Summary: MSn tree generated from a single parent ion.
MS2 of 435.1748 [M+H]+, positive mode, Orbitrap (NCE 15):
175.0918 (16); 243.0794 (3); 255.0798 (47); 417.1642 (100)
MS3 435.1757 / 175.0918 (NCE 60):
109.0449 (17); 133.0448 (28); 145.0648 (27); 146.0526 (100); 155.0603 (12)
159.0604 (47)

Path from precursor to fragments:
C22H28FN2O4S+, minus C10H16N2O4S gives C12H12F+
FORMULA: C22H27FN2O4S
SMILES: CCN(C)C(=O)c1cccc(S(=O)(=O)N2CCC(O)(Cc3ccccc3F)CC2)c1
